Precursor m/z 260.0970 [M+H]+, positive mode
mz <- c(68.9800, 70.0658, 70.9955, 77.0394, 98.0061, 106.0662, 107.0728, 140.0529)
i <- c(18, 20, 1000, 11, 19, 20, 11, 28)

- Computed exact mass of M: 259.0892
- Formulas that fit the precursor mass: C12H13N5S (+2.2 ppm), C10H20Cl2FNO (-3.4 ppm), C9H19F2NOS2 (+8.1 ppm); 22 CHNOPSFCl formulas within 10 ppm
- Write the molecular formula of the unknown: C12H13N5S
- Which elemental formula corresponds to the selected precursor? C12H14N5S+
- Present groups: nitrile; thiazole; pyrimidine
- Top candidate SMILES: CC(C)c1nc(CNc2ncncc2C#N)cs1
- Instrument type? Bruker timsTOF Pro 2
- Energy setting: 60 eV
